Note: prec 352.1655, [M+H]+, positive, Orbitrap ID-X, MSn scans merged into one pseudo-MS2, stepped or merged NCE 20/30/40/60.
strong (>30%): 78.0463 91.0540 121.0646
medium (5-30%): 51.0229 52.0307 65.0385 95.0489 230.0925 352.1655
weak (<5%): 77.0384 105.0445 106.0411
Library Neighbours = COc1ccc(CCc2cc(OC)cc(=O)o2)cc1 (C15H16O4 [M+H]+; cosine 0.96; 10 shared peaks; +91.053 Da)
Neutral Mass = 351.1583
Candidate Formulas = C20H21N3O3 (-0.2 ppm), C10H19F2N9O3 (+0.9 ppm), C15H24F3N3OS (-2.8 ppm); 27 CHNOPSFCl formulas within 5 ppm
Formula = C20H21N3O3
Fragments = 121.0646 C8H9O+, 95.0489 C6H7O+, 91.0540 C7H7+, 78.0463 C6H6+, 65.0385 C5H5+
Groups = amide, methoxy, benzene ring, pyridine
Smiles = COc1cccc(CN(C)C(=O)c2cc(C3CC3)nc3onc(C)c23)c1
